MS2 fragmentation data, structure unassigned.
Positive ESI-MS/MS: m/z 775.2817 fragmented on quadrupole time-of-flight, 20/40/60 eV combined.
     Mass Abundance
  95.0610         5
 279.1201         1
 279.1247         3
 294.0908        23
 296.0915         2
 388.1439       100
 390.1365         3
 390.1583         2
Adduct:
[2M+H]+
Neutral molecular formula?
C18H21N5O3S
Annotated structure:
CN(C)S(=O)(=O)c1ccc2c(c1)nc(CCC(=O)Nc1cccnc1)n2C
